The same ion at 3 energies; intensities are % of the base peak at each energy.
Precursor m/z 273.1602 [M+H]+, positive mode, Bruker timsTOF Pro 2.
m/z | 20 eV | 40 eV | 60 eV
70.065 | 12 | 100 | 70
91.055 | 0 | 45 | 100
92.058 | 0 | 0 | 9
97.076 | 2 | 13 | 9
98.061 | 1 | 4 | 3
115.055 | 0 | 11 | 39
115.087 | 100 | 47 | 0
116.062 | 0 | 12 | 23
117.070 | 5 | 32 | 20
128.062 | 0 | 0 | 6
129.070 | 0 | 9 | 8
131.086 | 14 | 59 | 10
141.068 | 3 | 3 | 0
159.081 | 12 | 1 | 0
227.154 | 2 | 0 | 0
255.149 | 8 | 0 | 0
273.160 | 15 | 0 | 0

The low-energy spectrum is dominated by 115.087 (C5H11N2O+), the high-energy spectrum by 91.055 (C7H7+).
Fragments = 159.081 C11H11O+; 131.086 C10H11+; 117.070 C9H9+; 116.062 C9H8+; 115.087 C5H11N2O+; 115.055 C9H7+; 97.076 C5H9N2+; 91.055 C7H7+
Formula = C16H20N2O2
Smiles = O=C(CC1CC1c1ccccc1)NC1CCCNC1=O
Name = N-(2-oxopiperidin-3-yl)-2-[(1S,2R)-2-phenylcyclopropyl]acetamide
